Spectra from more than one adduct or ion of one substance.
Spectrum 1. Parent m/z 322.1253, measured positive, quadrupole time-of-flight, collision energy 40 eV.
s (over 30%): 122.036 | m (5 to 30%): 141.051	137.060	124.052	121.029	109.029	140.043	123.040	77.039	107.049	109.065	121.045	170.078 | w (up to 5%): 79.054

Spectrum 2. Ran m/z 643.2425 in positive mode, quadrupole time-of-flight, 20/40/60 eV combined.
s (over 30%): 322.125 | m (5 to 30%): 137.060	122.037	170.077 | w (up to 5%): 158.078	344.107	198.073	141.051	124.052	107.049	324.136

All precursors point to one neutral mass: 321.1180 from 322.1253 as [M+H]+; 321.1176 from 643.2425 as [2M+H]+.
Molecular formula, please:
C17H17F2NO3
Q: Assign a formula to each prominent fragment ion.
from the [2M+H]+ precursor, 322.125 C17H18F2NO3+, 170.077 C9H10F2N+, 158.078 C8H10F2N+, 137.060 C8H9O2+, 122.037 C7H6O2+
Give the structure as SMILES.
COc1ccccc1OCC(=O)NCCc1cc(F)cc(F)c1
